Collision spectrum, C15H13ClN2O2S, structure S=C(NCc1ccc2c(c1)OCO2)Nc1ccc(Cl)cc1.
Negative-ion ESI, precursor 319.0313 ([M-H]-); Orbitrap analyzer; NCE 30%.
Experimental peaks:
126.0117  100 C6H5ClN-
192.0128  19 C9H6NO2S-
159.0329  6
182.9786  3 C7H4ClN2S-
